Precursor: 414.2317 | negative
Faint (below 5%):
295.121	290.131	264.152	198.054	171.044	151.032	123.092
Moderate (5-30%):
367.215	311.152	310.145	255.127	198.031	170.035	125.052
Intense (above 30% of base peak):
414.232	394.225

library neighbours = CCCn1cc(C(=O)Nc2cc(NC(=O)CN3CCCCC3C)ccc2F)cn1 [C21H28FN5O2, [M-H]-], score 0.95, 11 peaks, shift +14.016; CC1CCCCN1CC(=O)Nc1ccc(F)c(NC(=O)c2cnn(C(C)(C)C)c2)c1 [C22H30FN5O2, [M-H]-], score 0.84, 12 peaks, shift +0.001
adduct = [M-H]-
formula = C22H30FN5O2
fragments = 394.225 C22H28N5O2-, 367.215 C21H27N4O2-, 311.152 C17H19N4O2-, 290.131 C15H17FN3O2-, 125.052 C6H6FN2-
groups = amide; tertiary amine; benzene ring; piperidine; pyrazole; aryl fluoride
smiles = CC(C)Cn1cc(C(=O)Nc2cc(NC(=O)CN3CCCCC3C)ccc2F)cn1
instrument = Bruker timsTOF Pro 2
collision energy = 20/40/60 eV combined
ccs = 198.6
